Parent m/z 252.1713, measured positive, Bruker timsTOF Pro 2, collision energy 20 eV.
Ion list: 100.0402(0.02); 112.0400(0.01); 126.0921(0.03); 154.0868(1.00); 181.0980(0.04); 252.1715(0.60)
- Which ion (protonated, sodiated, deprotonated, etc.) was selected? [M+H]+
- Give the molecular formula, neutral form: C13H21N3O2
- Top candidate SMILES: CC(C)(C)c1noc(CCC(=O)N2CCCC2)n1
- Compound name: 3-(3-tert-butyl-1,2,4-oxadiazol-5-yl)-1-(pyrrolidin-1-yl)propan-1-one
